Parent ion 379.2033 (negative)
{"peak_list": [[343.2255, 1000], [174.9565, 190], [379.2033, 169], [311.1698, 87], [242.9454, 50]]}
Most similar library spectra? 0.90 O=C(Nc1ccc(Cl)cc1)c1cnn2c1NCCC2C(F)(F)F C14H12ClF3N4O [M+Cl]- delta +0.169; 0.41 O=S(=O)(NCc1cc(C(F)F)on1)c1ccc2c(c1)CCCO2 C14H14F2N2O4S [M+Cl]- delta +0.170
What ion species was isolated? [M+Cl]-
Which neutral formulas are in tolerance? C17H32F4O2 (+0.2 ppm), C15H29FN6O2 (+0.9 ppm), C20H31F3O (+3.5 ppm), C22H32O3 (-3.6 ppm), C18H28N6O (+4.2 ppm); 10 CHNOPSFCl formulas within 5 ppm
Best-fit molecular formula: C18H28N6O
What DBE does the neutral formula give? 8
Which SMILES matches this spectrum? CCN(CC)CC(=O)NCC1CC(Nc2ncnc3cc(C)[nH]c23)C1
So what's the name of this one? 2-(diethylamino)-N-{[3-({6-methyl-5H-pyrrolo[3,2-d]pyrimidin-4-yl}amino)cyclobutyl]methyl}acetamide
Instrument: Orbitrap ID-X
Which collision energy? NCE 20
